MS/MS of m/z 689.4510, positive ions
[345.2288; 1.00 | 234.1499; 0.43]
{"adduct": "[2M+H]+", "formula": "C19H28N4O2", "fragments": "345.2288 C19H29N4O2+; 234.1499 C14H20NO2+", "groups": "tertiary amine; benzene ring; morpholine", "smiles": "CCn1c(C)nnc1CN1CC(COc2ccccc2)OC(C)(C)C1", "instrument": "Bruker timsTOF Pro 2", "collision_energy": "40 eV", "ccs": "256.7"}
